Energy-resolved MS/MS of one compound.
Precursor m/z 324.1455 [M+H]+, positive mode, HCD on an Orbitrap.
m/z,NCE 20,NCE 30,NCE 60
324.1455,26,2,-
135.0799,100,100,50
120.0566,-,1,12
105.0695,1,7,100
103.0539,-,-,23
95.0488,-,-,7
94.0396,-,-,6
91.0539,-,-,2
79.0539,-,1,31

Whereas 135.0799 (C9H11O+) is the most intense fragment under gentle conditions, 105.0695 (C8H9+) prevails under harsh ones.
1. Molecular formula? C17H17N5O2
2. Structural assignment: COc1ccccc1CCNC(=O)c1ccc(-n2cccn2)nn1
